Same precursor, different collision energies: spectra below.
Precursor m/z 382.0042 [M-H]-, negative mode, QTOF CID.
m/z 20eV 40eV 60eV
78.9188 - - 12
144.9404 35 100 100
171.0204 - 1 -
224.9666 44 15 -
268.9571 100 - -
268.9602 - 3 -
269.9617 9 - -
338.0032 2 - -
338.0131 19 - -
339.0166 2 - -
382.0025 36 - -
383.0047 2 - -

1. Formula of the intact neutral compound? C14H14BrN3O5
2. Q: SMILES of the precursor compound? O=C(O)C1COCCN1C(=O)c1ccc(Cn2cc(Br)cn2)o1
3. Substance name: 4-{5-[(4-bromo-1H-pyrazol-1-yl)methyl]furan-2-carbonyl}morpholine-3-carboxylic acid
